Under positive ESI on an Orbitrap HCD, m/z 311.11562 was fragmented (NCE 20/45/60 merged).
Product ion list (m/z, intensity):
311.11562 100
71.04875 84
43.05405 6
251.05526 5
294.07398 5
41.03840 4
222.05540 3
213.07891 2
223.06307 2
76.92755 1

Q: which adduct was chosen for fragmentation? [M+H]+. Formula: C15H19ClN2O3. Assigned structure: O=C(Nc1ccc(Cl)cc1N1CCOCC1)C1CCCO1.
